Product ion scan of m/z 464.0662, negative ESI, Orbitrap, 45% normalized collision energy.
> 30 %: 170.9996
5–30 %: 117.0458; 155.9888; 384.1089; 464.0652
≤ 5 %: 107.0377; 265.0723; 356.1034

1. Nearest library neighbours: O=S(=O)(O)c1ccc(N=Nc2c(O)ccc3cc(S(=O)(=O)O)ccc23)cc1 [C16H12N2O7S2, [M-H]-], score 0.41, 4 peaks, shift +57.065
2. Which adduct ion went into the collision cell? [M-H]-
3. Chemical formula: C21H15N5O6S
4. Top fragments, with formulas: 384.1089 C21H14N5O3-, 155.9888 C6H4O3S-, 107.0377 C6H5NO-
5. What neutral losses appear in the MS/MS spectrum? O3S (sulfur trioxide) to 384.1089
6. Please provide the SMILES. O=c1c(N=Nc2ccc(S(=O)(=O)O)cc2)c(-c2ccc([N+](=O)[O-])cc2)[nH]n1-c1ccccc1
7. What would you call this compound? PHPS1
